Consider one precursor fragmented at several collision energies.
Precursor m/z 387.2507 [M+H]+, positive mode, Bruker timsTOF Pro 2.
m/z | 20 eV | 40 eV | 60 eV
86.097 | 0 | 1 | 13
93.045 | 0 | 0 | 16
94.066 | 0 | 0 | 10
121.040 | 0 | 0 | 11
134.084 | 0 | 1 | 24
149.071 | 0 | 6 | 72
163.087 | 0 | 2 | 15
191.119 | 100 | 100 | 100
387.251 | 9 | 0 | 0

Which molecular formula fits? C20H30N6O2. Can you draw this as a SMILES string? CCCN(CC)c1ccc(C(=O)N2CCCC(c3nc(N(C)C)no3)C2)cn1.
